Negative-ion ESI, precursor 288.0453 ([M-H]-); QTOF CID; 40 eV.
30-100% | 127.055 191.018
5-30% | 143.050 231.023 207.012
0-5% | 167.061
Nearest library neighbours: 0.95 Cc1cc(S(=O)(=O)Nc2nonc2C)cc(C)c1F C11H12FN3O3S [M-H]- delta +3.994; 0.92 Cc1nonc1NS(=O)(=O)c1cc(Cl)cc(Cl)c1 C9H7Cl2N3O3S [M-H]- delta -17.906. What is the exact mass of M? 289.0521. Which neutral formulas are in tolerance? C13H11N3O3S (+1.6 ppm), C8H6F3N7O2 (-3.2 ppm), C11H13FNO5P (+3.6 ppm), C9H11N3O8 (-7.1 ppm); 49 CHNOPSFCl formulas within 10 ppm. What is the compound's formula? C13H11N3O3S. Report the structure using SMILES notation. Cc1nonc1NS(=O)(=O)c1ccc2ccccc2c1.
